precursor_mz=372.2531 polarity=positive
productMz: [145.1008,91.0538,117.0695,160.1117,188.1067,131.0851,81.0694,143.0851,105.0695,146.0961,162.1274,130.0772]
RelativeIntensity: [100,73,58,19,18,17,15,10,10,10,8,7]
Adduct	[M+H]+
Candidate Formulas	C23H33NO3 (-0.6 ppm), C18H34ClN5O (+1.7 ppm), C18H33F4NO2 (+2.9 ppm), C18H36F3NOS (-3.1 ppm), C16H30FN7O2 (+3.6 ppm); 12 CHNOPSFCl formulas within 5 ppm
Formula	C23H33NO3
Diagnostic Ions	91.0538 = benzyl/tropylium
Smiles	O(CC1CCCO1)C1CCC(C(=O)N2CCC(c3ccccc3)CC2)CC1
Instrument	Orbitrap ID-X
Collision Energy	NCE 60
